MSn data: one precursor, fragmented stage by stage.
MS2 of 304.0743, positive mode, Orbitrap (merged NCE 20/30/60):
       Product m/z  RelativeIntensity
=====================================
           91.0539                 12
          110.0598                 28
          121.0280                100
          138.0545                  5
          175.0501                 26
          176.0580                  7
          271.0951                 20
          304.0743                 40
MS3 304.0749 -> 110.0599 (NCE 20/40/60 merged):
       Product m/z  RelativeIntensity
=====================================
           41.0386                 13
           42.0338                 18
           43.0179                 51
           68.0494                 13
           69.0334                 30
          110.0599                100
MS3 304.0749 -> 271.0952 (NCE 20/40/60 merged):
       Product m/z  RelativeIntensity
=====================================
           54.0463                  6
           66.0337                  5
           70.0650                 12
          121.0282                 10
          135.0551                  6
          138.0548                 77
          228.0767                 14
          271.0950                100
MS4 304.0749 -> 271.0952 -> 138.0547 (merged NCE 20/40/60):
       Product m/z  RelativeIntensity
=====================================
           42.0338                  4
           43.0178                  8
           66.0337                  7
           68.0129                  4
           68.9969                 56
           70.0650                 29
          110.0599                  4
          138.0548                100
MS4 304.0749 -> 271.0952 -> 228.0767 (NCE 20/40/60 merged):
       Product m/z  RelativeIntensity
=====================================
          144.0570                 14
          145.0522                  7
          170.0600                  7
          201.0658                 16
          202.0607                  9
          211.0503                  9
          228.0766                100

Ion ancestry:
C14H14N3O3S+ -(C8H6N2O2S)-> C6H8NO+
C14H14N3O3S+ -(HS)-> C14H13N3O3+ -(C7H5N2O)-> C7H8NO2+
ADDUCT	[M+H]+
FORMULA	C14H13N3O3S
SMILES	Cc1nc(SCC2=NNC(=O)c3ccccc3O2)oc1C
